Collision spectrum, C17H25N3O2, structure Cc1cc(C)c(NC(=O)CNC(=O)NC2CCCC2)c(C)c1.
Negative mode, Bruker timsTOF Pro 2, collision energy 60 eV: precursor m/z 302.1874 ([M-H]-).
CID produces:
# +++ (>30%)
134.0977, 157.0885, 144.0820
# ++ (5-30%)
173.1062, 173.1203
# + (<5%)
158.0832
